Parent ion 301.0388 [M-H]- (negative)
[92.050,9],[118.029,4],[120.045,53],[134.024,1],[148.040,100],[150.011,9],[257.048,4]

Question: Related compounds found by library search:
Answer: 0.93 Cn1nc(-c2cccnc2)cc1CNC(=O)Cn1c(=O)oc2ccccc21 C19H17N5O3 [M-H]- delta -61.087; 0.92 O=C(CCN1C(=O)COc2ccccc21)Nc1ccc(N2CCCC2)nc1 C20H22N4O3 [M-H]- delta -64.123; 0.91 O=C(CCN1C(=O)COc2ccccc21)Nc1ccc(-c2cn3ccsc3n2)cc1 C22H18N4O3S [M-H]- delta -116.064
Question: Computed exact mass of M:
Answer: 302.0458
Question: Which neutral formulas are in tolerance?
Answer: C15H11ClN2O3 (+0.8 ppm), C14H11N2O4P (+1.4 ppm), C10H12Cl2N6O (+3.7 ppm); 31 CHNOPSFCl formulas within 5 ppm
Question: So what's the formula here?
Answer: C15H11ClN2O3
Question: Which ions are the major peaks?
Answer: 257.048 C14H10ClN2O-; 120.045 C7H6NO-; 92.050 C6H6N-
Question: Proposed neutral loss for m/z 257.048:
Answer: CO2
Question: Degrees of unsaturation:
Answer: 11
Question: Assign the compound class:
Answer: Organoheterocyclic compounds > Benzoxazoles
Question: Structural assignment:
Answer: O=C(Cn1c(=O)oc2ccccc21)Nc1ccc(Cl)cc1
Question: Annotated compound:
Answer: N-(4-Chloro-phenyl)-2-(2-oxo-benzooxazol-3-yl)-acetamide
Question: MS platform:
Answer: Orbitrap ID-X
Question: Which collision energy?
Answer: NCE 30%
